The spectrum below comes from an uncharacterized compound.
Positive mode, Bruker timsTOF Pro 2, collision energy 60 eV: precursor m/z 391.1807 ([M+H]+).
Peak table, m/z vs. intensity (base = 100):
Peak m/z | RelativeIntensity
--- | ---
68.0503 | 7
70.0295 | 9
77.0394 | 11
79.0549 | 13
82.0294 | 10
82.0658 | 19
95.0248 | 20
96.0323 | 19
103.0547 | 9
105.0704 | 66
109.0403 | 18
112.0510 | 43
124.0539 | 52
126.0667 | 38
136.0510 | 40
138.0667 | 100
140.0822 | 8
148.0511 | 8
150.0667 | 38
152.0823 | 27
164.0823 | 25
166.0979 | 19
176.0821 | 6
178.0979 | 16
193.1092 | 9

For [M+H]+ the neutral molecule weighs 391.1807 - 1.0073 = 390.1734.
Elemental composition C19H26N4O3S (+2.2 ppm, RDBE 9), picked from 104 formulas within 10 ppm.
Major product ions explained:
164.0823 C8H10N3O+, loss of C11H17NO2S
152.0823 C7H10N3O+, loss of C12H17NO2S
150.0667 C7H8N3O+, loss of C12H19NO2S
138.0667 C6H8N3O+, loss of C13H19NO2S
136.0510 C6H6N3O+, loss of C13H21NO2S
105.0704 C8H9+, loss of C11H18N4O3S
96.0323 C4H4N2O+, loss of C15H23N2O2S
95.0248 C4H3N2O+, loss of C15H24N2O2S
82.0658 C5H8N+, loss of C14H19N3O3S
Substructures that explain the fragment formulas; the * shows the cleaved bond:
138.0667 *N(*)c1nccc(OCC)n1
136.0510 *N(*)c1nccc(OCC)n1
105.0704 *c1ccc(C)c(C)c1
96.0323 *Oc1ccnc(*)n1
Our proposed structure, CCOc1ccnc(N2CCCN(S(=O)(=O)c3ccc(C)c(C)c3)CC2)n1, matches the formula C19H26N4O3S.
